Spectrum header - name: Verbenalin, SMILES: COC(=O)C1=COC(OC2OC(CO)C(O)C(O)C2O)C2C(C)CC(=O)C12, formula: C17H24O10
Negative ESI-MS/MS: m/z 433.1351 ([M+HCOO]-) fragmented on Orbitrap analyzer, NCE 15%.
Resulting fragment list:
[44.9980,52] "CHO2-"; [89.0243,8] "C3H5O3-"; [101.0244,7] "C4H5O3-"; [119.0350,4] "C4H7O4-"; [161.0454,3] "C6H9O5-"; [179.0560,25] "C6H11O6-"; [207.0660,3] "C11H11O4-"; [225.0764,100] "C11H13O5-"; [387.1282,3] "C17H23O10-"; [433.1335,25]
